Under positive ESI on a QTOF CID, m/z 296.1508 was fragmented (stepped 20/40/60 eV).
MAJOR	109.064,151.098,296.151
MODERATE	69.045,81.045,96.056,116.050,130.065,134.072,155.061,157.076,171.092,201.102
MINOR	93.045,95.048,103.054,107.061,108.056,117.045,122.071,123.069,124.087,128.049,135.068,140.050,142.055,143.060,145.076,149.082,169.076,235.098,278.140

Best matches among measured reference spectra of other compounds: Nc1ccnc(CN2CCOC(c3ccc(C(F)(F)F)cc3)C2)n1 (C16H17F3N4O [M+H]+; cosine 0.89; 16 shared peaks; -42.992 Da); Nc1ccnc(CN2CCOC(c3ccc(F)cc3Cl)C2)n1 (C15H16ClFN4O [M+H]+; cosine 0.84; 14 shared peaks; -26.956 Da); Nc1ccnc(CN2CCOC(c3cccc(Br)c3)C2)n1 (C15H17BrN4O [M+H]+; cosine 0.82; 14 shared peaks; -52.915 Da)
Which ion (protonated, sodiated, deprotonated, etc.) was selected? [M+H]+
What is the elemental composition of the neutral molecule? C16H17N5O
Precursor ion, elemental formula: C16H18N5O+
Product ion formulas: 201.102 C12H13N2O+; 157.076 C10H9N2+; 155.061 C10H7N2+; 151.098 C7H11N4+; 134.072 C7H8N3+; 130.065 C9H8N+; 96.056 C4H6N3+; 81.045 C4H5N2+
Q: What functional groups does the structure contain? tertiary amine; nitrile; benzene ring; morpholine; pyrimidine
Deduced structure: N#Cc1cccc(C2CN(Cc3nccc(N)n3)CCO2)c1
Compound: 3-{4-[(4-aminopyrimidin-2-yl)methyl]morpholin-2-yl}benzonitrile
